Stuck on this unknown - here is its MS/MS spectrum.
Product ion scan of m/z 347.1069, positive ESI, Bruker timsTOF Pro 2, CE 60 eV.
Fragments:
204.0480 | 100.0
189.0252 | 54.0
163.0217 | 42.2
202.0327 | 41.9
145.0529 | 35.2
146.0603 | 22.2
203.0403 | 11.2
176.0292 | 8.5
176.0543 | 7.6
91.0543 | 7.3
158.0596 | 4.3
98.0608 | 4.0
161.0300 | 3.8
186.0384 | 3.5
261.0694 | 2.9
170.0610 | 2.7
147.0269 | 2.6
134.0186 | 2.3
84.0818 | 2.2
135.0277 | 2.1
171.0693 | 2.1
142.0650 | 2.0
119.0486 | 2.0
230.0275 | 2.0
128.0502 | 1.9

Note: [M+H]+ assumed; M = 347.1069 - 1.0073 = 346.0996 Da.
Taking C17H18N2O4S from the 95 candidates at 10 ppm (+2.6 ppm error, RDBE 10).
Peak-by-peak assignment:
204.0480 C11H10NOS+, loss of C6H9NO3
203.0403 C11H9NOS+, loss of C6H10NO3
202.0327 C11H8NOS+, loss of C6H11NO3
189.0252 C10H7NOS+, loss of C7H12NO3
176.0543 C10H10NS+, loss of C7H9NO4
98.0608 C5H8NO+, loss of C12H11NO3S
91.0543 C7H7+, loss of C10H12N2O4S; benzyl/tropylium
Fragment-to-structure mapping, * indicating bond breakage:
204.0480 *c1cnc(-c2ccc3c(c2)CCO3)s1
203.0403 *c1cnc(-c2ccc3c(c2)CCO3)s1
202.0327 *c1cnc(-c2ccc3c(c2)CCO3)s1
98.0608 *C1COCC1N(*)C
What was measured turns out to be CN(C(=O)c1cnc(-c2ccc3c(c2)CCO3)s1)C1COCC1O, i.e. C17H18N2O4S.
